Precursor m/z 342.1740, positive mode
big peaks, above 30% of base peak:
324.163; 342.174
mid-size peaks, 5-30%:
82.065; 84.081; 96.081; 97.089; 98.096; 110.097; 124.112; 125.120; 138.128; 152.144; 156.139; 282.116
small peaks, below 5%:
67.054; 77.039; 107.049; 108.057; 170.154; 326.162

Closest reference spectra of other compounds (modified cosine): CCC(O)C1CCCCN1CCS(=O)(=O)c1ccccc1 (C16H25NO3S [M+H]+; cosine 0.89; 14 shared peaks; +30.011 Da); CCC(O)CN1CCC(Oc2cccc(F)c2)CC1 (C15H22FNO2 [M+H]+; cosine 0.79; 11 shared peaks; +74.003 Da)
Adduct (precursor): [M+H]+
Formula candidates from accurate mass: C17H27NO4S (+1.9 ppm), C10H24FN7O3S (+6.4 ppm), C9H24ClN9O3 (-6.9 ppm), C14H31NO4S2 (-8.0 ppm); 38 CHNOPSFCl formulas within 10 ppm
Formula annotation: C17H27NO4S
Fragment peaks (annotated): 324.163 C17H26NO3S+, 138.128 C9H16N+, 97.089 C6H11N+
Molecular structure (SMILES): CCC(O)C1CCCCN1CCS(=O)(=O)c1cccc(OC)c1
Instrument: Bruker timsTOF Pro 2
Energy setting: stepped 20/40/60 eV
CCS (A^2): 179.2
